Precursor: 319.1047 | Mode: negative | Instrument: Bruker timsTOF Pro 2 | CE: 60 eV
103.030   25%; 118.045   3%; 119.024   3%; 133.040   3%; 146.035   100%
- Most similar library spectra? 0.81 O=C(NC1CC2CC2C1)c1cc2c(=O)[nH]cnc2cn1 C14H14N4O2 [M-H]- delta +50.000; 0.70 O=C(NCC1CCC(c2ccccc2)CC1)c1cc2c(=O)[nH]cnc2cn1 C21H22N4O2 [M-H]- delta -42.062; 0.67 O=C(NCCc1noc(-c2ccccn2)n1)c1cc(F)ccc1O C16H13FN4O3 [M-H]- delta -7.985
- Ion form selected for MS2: [M-H]-
- Candidate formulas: C14H16N4O5 (-0.3 ppm), C15H12N8O (-4.5 ppm), C19H19ClF2 (-7.4 ppm), C17H18ClFN2O (+8.8 ppm); 58 CHNOPSFCl formulas within 10 ppm
- Which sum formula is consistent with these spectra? C14H16N4O5
- Which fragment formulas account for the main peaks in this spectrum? 146.035 C7H4N3O-
- Give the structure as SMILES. COC(C)(C(=O)O)C(=O)NCCc1noc(-c2ccccn2)n1
- So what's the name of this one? 2-methoxy-2-methyl-2-({2-[5-(pyridin-2-yl)-1,2,4-oxadiazol-3-yl]ethyl}carbamoyl)acetic acid
